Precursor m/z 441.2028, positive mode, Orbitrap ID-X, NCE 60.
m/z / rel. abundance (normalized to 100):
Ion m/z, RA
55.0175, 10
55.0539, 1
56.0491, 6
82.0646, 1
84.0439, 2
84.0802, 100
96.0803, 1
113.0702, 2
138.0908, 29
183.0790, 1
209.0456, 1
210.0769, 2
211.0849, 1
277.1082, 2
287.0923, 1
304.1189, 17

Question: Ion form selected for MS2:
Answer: [M+H]+
Question: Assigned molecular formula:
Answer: C25H24N6O2
Question: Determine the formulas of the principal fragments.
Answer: 304.1189 C17H14N5O+; 138.0908 C8H12NO+; 84.0802 C5H10N+; 56.0491 C3H6N+; 55.0175 C3H3O+
Question: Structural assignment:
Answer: C=CC(=O)N1CCCC(n2nc(-c3ccc(Oc4ccccc4)cc3)c3c(N)ncnc32)C1
Question: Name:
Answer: Ibrutinib
